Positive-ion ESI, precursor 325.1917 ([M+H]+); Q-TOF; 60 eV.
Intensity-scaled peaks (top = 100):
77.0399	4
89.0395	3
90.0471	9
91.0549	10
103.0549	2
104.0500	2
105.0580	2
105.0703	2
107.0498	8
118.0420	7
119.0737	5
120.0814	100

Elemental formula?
C20H24N2O2
Structure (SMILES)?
CNC(=O)c1ccc(CN2CC(C)OCC2c2ccccc2)cc1
